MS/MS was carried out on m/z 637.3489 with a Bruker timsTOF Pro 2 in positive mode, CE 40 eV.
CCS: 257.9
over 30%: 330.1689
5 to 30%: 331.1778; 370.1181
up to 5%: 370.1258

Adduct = [2M+Na]+
Formula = C17H25NO4
